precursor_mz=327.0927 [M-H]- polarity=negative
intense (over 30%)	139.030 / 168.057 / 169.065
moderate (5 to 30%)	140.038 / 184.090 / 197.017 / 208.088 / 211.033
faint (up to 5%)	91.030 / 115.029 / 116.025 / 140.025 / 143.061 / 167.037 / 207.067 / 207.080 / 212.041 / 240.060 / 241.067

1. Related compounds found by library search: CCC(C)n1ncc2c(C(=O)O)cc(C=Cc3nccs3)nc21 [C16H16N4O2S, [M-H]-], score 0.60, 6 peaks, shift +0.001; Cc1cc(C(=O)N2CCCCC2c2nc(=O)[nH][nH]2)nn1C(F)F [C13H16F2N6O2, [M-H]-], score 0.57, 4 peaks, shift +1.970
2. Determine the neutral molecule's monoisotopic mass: 328.0994
3. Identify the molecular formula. C16H16N4O2S
4. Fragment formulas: 184.090 C11H10N3-; 168.057 C10H6N3-; 140.038 C9H4N2-; 139.030 C9H3N2-; 116.025 C6H2N3-
5. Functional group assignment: carboxylic acid, pyridine, pyrazole, thiazole
6. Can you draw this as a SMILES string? c12cnn(C(C)C)c1nc(C=Cc1ncc(C)s1)cc2C(=O)O
7. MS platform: Bruker timsTOF Pro 2
8. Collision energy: 60 eV
9. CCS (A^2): 190.9
